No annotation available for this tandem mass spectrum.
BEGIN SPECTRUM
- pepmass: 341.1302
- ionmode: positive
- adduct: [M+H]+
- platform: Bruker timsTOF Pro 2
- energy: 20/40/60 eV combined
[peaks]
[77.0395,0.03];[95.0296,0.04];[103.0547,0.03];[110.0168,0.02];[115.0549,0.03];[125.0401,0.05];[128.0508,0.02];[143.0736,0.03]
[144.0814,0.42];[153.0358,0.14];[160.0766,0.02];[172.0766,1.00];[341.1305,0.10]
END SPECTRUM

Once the [M+H]+ adduct is accounted for, M = 341.1302 - 1.0073 = 340.1229 Da.
Within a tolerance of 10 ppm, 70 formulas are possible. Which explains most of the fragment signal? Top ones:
C12H17FN8OS -0.2 ppm, 100%
C10H19F2N6O3P +1.4 ppm, 100%
C16H18F2N2O4 -1.6 ppm, 100%
C19H17FN2O3 +1.8 ppm, 100%
C9H15F3N8O3 +2.9 ppm, 100%
Coverage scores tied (C19H17FN2O3, C16H18F2N2O4); formula set to C19H17FN2O3 (+1.8 ppm, RDBE 12).
Main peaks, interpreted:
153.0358 C8H6FO2+, loss of C11H12N2O
125.0401 C7H6FO+, loss of C12H12N2O2
95.0296 C6H4F+, loss of C13H14N2O3
Cleaved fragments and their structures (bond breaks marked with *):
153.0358 *C(=O)c1ccc(F)c(OC)c1
125.0401 *c1ccc(F)c(OC)c1
95.0296 *c1ccc(F)c(*)c1
Top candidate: 4-fluoro-3-methoxy-N-[(1-methyl-2-oxo-1,2-dihydroquinolin-3-yl)methyl]benzamide, C19H17FN2O3, SMILES COc1cc(C(=O)NCc2cc3ccccc3n(C)c2=O)ccc1F
